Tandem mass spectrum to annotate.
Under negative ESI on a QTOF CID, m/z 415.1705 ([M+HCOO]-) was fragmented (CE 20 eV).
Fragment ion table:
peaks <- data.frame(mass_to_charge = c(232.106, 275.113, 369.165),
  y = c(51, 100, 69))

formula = C16H21F3N6O
smiles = Cc1n[nH]cc1CNC(=O)N(C)CC1CCc2nc(C(F)(F)F)cn2C1
